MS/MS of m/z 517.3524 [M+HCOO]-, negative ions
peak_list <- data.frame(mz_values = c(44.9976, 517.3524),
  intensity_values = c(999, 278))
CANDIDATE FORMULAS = C28H50F2OS (-1.8 ppm), C30H48O4 (-2.3 ppm), C18H46ClFN10O (+2.8 ppm), C27H49FO5 (-4.7 ppm); 19 CHNOPSFCl formulas within 5 ppm
FORMULA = C30H48O4
PRECURSOR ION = C31H49O6-
RDBE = 7
SMILES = CC(CC(O)C1OC1(C)C)C1=C2CC(O)C3C4(C)CCC(=O)C(C)(C)C4CCC3(C)C2(C)CC1
NAME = Alisol B
REPORTED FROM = Alisma plantago-aquatica, Alisma lanceolatum
INSTRUMENT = Orbitrap ID-X
COLLISION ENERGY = NCE 15%
